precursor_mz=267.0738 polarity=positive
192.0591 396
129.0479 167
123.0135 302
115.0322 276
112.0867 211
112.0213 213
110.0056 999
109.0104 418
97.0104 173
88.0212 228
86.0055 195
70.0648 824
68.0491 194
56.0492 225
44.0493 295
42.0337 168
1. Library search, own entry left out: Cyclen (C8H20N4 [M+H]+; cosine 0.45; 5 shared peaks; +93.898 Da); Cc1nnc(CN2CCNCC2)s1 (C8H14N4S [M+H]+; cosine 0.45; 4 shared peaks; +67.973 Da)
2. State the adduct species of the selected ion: [M+H]+
3. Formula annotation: C11H14N4S2
4. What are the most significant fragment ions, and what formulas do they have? 192.0591 C9H10N3S+; 123.0135 C6H5NS+; 115.0322 C4H7N2S+; 110.0056 C5H4NS+; 109.0104 C6H5S+; 70.0648 C4H8N+; 56.0492 C3H6N+; 44.0493 C2H6N+
5. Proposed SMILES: c1csc(C2=NN=C(N3CCNCC3)SC2)c1
6. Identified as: ZERENEX ZXG007313
7. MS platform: Orbitrap ID-X
8. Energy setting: NCE 60
